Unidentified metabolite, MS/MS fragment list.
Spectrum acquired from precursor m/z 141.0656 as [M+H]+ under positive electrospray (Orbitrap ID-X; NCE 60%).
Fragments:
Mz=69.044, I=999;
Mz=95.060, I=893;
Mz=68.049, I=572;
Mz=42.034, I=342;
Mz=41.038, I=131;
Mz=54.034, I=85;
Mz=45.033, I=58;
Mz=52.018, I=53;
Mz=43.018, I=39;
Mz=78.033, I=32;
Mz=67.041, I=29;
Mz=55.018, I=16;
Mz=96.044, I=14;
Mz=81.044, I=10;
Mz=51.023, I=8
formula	C6H8N2O2
name	2-(1H-pyrazol-1-yl)propanoic acid
smiles	CC(C(=O)O)n1cccn1
